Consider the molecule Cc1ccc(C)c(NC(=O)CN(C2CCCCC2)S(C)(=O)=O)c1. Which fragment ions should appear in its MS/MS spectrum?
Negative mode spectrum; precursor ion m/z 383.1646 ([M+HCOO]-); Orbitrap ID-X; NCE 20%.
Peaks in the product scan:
above 30% of base peak:
337.1590
5-30%:
78.9852	216.0694	259.1812
below 5%:
152.1075
